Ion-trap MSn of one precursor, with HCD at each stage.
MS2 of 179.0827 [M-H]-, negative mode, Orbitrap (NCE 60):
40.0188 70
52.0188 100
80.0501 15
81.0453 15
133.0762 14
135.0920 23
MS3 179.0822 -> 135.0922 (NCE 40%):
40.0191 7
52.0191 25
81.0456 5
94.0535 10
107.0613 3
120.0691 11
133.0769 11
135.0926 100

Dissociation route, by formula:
C9H11N2O2- -(CO2)-> C8H11N2-
FORMULA: C9H12N2O2
SMILES: O=C(O)c1n[nH]c2c1CCCCC2
